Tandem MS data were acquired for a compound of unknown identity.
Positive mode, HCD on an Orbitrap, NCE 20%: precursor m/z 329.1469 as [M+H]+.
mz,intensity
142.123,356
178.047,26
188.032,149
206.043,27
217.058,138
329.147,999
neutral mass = 328.1399
precursor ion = C16H20F3N2O2+
formula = C16H19F3N2O2
rdbe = 7
smiles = C1CC(C2CN(C(=O)Cc3cc(C(F)(F)F)ccn3)C2)CCO1
